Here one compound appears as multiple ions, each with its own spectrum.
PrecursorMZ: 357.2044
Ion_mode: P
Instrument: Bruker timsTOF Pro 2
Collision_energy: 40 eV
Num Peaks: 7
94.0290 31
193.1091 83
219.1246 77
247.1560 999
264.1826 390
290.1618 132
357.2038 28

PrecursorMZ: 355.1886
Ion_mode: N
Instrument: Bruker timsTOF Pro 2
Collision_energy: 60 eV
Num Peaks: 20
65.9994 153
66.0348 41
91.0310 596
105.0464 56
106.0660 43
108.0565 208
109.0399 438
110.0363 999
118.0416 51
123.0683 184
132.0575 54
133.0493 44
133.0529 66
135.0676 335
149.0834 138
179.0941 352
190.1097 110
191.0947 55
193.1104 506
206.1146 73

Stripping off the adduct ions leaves 356.1971 from 357.2044 as [M+H]+; 356.1959 from 355.1886 as [M-H]-.
1. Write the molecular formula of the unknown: C18H24N6O2
2. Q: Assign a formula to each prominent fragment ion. from the [M-H]- precursor, 193.1104 C9H13N4O-; 179.0941 C8H11N4O-; 135.0676 C6H7N4-; 109.0399 C5H5N2O-; 91.0310 C5H3N2-
3. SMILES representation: O=C(NC1CCCN(c2cc(N3CCOCC3)ncn2)C1)c1ccc[nH]1
